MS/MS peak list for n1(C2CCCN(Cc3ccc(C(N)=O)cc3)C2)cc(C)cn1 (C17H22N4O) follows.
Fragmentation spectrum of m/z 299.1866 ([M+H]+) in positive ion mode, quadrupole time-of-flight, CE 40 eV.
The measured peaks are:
major (30-100%): 106.0657, 134.0609
moderate (5-30%): 217.1342
CCS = 175.6
